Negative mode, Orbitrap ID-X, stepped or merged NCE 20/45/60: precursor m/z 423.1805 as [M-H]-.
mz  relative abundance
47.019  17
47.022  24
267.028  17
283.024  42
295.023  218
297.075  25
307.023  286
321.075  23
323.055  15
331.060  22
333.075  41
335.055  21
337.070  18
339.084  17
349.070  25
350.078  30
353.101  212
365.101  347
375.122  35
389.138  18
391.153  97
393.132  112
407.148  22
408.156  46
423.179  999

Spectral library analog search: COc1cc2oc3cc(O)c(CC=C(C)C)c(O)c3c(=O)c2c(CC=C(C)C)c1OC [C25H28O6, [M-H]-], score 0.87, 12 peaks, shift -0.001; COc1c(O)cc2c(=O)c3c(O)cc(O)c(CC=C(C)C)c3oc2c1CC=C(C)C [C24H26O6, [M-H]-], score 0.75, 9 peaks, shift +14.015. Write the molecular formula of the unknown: C25H28O6. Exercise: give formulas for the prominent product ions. 408.156 C24H24O6-; 393.132 C23H21O6-; 391.153 C24H23O5-; 353.101 C20H17O6-; 283.024 C15H7O6-. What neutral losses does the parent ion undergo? CH3 (a methyl radical) to 408.156; CH4O (methanol) to 391.153. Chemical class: Benzopyrans / 1-benzopyrans. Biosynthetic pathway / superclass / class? Shikimates and Phenylpropanoids > Xanthones. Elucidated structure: COc1cc2oc3cc(O)c(OC)c(CC=C(C)C)c3c(=O)c2c(O)c1CC=C(C)C. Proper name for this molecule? beta-Mangostin. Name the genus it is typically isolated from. Garcinia.
